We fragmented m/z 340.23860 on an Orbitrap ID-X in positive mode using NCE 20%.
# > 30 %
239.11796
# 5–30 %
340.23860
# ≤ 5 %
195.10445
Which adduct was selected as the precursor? [M+H]+. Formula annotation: C21H29N3O. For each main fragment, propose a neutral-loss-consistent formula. 239.11796 C15H15N2O+. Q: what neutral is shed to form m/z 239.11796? C6H15N. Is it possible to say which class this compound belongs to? Pyridines and derivatives / Pheniramines. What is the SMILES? CC(C)N(CCC(C(N)=O)(c1ccccc1)c1ccccn1)C(C)C. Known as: disopyramide.
